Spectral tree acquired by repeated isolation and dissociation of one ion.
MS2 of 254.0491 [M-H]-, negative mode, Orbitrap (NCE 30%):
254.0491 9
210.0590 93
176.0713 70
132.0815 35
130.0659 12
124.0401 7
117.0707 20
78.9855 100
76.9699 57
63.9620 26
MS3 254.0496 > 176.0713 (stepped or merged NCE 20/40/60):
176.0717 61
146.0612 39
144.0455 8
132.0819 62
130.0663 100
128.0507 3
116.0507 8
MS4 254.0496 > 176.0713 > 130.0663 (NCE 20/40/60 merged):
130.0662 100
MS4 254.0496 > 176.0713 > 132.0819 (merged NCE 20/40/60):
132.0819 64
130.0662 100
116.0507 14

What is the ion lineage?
C11H12NO4S- -(CH2O2S)-> C10H10NO2- -(CH2O2)-> C9H8N-
C11H12NO4S- -(CH2O2S)-> C10H10NO2- -(CO2)-> C9H10N-
What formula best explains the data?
C11H13NO4S
Compound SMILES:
CS(=O)(=O)N1CC(CC(=O)O)c2ccccc21
